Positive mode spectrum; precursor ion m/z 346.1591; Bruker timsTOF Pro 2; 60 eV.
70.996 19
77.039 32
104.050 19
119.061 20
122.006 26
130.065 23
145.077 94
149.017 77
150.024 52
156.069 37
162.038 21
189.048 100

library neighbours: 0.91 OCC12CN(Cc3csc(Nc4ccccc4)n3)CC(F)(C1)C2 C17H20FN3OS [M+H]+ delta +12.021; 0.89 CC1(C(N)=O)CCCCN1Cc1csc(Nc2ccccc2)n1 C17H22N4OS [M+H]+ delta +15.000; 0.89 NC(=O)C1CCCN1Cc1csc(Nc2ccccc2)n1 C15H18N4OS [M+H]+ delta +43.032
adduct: [M+H]+
neutral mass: 345.1511
candidate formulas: C14H26ClF2NO4 (-0.1 ppm), C13H26F3N3S2 (-0.6 ppm), C18H23N3O2S (+2.1 ppm), C13H29FNO4PS (-6.0 ppm), C15H27N3O2S2 (-7.7 ppm); 59 CHNOPSFCl formulas within 10 ppm
formula: C18H23N3O2S
fragments: 189.048 C10H9N2S+; 162.038 C9H8NS+; 150.024 C7H6N2S+; 149.017 C7H5N2S+; 122.006 C6H4NS+; 77.039 C6H5+
groups: carboxylic acid; tertiary amine; aniline nitrogen; benzene ring; piperidine; thiazole
smiles: CC1CC(C(=O)O)CC(C)N1Cc1csc(Nc2ccccc2)n1
